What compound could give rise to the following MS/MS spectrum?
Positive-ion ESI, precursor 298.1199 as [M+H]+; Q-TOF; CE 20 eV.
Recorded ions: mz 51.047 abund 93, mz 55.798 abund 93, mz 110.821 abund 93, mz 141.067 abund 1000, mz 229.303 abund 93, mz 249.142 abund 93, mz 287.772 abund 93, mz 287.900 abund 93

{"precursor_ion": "C15H21ClNO3+", "formula": "C15H20ClNO3", "rdbe": "6", "smiles": "CCOc1cc(Cl)ccc1CNC(=O)C1(O)CCCC1"}
